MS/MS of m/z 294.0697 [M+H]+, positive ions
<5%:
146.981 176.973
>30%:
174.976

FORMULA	C12H14ClF2NO3
FRAGMENTS	174.976 C7H2ClF2O+; 146.981 C6H2ClF2+
SMILES	O=C(c1cc(F)c(Cl)cc1F)N(C)CC(CO)CO
INSTRUMENT	Bruker timsTOF Pro 2
COLLISION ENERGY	40 eV
CCS	160.3
